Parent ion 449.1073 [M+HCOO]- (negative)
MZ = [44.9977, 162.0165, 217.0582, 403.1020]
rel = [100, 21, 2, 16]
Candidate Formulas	C12H23F2N4O5PS (-1.0 ppm), C19H15F3N4O3 (-1.3 ppm), C14H27ClFN2O4PS (-2.7 ppm), C15H25N4O3PS2 (-3.6 ppm), C14H19ClF2N8S (-4.7 ppm); 101 CHNOPSFCl formulas within 5 ppm
Formula	C19H15F3N4O3
Smiles	c1cnc(C(F)(F)F)cc1OC1CN(C(=O)Cn2cnc3ccccc3c2=O)C1
Instrument	Orbitrap ID-X
Collision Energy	NCE 20%
